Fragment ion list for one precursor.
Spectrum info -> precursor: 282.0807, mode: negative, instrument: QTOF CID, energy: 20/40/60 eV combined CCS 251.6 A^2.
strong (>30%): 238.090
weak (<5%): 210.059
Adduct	[M-H]-
Formula	C13H17NO4S
Smiles	CCN(CC1CCCO1)C(=O)c1ccc(C(=O)O)s1
